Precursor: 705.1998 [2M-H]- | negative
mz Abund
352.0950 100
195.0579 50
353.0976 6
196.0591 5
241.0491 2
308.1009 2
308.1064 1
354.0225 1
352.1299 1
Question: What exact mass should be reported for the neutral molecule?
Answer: 353.1030
Question: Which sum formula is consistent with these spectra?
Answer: C17H20ClNO5
Question: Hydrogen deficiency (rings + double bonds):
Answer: 8
Question: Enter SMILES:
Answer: O=C(O)C1CN(C(=O)C2(c3cccc(Cl)c3)CCOCC2)CCO1
Question: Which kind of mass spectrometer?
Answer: Bruker timsTOF Pro 2
Question: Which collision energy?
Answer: 60 eV
Question: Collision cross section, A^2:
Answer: 253.2
